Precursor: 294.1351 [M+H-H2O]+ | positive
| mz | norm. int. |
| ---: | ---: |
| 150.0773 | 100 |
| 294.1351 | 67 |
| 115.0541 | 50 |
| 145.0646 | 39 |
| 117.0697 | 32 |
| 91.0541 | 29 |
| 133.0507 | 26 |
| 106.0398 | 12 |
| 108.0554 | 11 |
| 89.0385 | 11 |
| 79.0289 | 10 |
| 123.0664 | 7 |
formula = C16H17N5O2
fragments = 150.0773 C6H8N5+, 145.0646 C10H9O+, 115.0541 C9H7+
smiles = Cn1cnc2c(NCC3(O)CCOc4ccccc43)ncnc21
instrument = Orbitrap ID-X, MSn scans merged into one pseudo-MS2
collision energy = stepped or merged NCE 20/40/45/60
